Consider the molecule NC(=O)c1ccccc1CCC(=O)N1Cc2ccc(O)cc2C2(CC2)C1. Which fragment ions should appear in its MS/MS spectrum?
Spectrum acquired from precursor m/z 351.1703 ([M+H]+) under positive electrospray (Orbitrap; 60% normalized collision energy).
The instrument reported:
91.054=22, 103.054=50, 115.054=15, 130.065=21, 131.049=100, 131.086=32, 141.070=27, 144.057=56, 148.076=30, 159.044=23, 159.081=38, 174.092=34
